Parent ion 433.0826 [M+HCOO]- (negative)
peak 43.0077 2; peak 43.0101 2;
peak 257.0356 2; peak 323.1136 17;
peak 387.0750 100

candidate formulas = C17H16N4O5S (+0.7 ppm), C15H18FN2O7P (+2.1 ppm), C19H17ClF4O2 (-2.4 ppm); 96 CHNOPSFCl formulas within 5 ppm
formula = C17H16N4O5S
smiles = Cn1c(=O)c2c(nc(S(C)(=O)=O)n2C)n(CC#Cc2cccc(O)c2)c1=O
instrument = Orbitrap ID-X
collision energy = 15% (normalized)
